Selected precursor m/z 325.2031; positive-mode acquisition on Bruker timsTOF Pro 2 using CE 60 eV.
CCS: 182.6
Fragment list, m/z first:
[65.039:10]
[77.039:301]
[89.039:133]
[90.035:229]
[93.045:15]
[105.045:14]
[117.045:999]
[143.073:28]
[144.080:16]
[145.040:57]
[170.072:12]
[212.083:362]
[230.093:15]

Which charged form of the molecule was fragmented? [M+H]+. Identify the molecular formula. C19H24N4O. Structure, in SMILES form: O=C(c1nc(C2CC2)n(-c2ccccc2)n1)N1CCCCCCC1. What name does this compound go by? 1-(5-cyclopropyl-1-phenyl-1H-1,2,4-triazole-3-carbonyl)azocane.
